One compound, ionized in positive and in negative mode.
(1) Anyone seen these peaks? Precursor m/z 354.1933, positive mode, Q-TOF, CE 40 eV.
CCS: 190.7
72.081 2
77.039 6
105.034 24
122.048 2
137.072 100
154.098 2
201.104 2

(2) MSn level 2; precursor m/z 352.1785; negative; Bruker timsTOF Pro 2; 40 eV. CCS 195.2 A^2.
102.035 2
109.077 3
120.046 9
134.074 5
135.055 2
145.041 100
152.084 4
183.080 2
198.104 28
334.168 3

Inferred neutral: 353.1860 from 354.1933 as [M+H]+, 353.1858 from 352.1785 as [M-H]-
{"formula": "C19H23N5O2", "fragments": "from the [M+H]+ precursor, 105.034 C7H5O+, 77.039 C6H5+", "smiles": "c1c(-c2nc(C(C)(CC)NC(=O)c3ccccc3)no2)n[nH]c1C(C)C"}
